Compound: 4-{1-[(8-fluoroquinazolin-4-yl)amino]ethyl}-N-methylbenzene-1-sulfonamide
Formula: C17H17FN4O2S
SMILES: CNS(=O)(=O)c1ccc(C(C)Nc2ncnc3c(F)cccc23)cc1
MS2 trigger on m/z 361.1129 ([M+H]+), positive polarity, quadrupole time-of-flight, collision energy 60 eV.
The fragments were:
Large, >30% | 119.074 134.098 147.036 [C8H4FN2+] 164.063 [C8H7FN3+]
Medium, 5-30% | 118.066 127.030 137.052 155.037
CCS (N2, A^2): 190.4
